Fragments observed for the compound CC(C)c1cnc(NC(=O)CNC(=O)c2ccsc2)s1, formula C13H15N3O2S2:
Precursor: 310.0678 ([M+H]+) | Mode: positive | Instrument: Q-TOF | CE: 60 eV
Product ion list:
<mz>110.991 128.041 127.033 143.065 101.018 82.997 140.041 155.064</mz>
<h>100 29 27 23 15 12 2 2</h>
<ann>"C5H3OS+" "C5H8N2S+" "C5H7N2S+" "C6H11N2S+" "C3H5N2S+" "C4H3S+" "C6H8N2S+" "C7H11N2S+"</ann>
